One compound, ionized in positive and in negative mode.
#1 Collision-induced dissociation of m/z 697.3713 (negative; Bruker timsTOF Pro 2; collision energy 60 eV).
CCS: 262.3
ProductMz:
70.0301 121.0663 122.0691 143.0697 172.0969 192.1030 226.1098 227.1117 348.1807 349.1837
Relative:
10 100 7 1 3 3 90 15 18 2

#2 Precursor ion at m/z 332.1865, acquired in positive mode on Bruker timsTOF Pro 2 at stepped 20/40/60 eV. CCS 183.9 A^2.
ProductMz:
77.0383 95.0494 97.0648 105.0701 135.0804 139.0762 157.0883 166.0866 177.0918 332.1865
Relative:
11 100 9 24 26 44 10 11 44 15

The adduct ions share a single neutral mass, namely 349.1893 from 697.3713 as [2M-H]-; 349.1898 from 332.1865 as [M+H-H2O]+.
Anyone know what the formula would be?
C19H27NO5
Top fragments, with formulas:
from the [M+H-H2O]+ precursor, 177.0918 C11H13O2+; 139.0762 C8H11O2+; 135.0804 C9H11O+; 105.0701 C8H9+; 95.0494 C6H7O+
Can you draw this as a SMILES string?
Cc1ccc(C)c(OCCC(=O)NCC(C(=O)O)C2CCOCC2)c1
